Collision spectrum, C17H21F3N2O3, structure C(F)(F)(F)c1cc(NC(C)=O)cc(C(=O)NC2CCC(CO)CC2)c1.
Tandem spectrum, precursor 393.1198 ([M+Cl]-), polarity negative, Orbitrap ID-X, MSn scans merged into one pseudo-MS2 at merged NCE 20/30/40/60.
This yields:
mz,intensity
41.9983,10
120.0256,3
160.0378,69
202.0484,39
203.0437,13
315.1326,31
357.1431,100
393.1199,14
